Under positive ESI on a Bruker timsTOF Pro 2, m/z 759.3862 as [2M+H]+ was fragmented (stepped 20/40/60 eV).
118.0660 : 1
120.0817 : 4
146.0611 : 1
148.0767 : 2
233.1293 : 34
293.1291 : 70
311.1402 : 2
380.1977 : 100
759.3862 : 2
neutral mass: 379.1896
formula: C22H25N3O3
precursor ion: C44H51N6O6+
smiles: Cc1ccc(C(=O)N2CCOCC2)cc1NCC(=O)N1CCc2ccccc21
name: 1-(2,3-dihydro-1H-indol-1-yl)-2-{[2-methyl-5-(morpholine-4-carbonyl)phenyl]amino}ethan-1-one
